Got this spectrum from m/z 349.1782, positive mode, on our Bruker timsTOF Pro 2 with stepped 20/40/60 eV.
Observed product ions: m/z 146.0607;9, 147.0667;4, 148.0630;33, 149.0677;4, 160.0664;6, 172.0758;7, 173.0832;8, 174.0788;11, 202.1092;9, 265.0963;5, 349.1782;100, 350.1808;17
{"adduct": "[M+H]+", "neutral_mass": "348.1699", "precursor_ion": "C19H21N6O+", "formula": "C19H20N6O", "groups": "methoxy; aniline nitrogen; benzene ring; indole; piperidine; pyrazole; pyrimidine", "smiles": "COc1ccc2[nH]cc(C3CCN(c4ncnc5[nH]ncc45)CC3)c2c1", "name": "5-methoxy-3-(1-{1H-pyrazolo[3,4-d]pyrimidin-4-yl}piperidin-4-yl)-1H-indole"}
